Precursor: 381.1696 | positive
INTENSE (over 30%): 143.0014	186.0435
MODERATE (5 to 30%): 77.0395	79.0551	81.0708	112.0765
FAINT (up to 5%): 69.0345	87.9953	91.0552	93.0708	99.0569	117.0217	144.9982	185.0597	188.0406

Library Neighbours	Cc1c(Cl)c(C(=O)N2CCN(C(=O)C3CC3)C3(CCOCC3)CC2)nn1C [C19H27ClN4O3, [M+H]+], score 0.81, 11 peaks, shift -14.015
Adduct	[M+H]+
Formula	C18H25ClN4O3
Fragments	186.0435 C7H9ClN3O+, 143.0014 C5H4ClN2O+, 81.0708 C6H9+
Smiles	Cn1ncc(Cl)c1C(=O)N1CCN(C(=O)C2CC2)C2(CCOCC2)CC1
Instrument	Bruker timsTOF Pro 2
Collision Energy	60 eV
Ccs	180.9
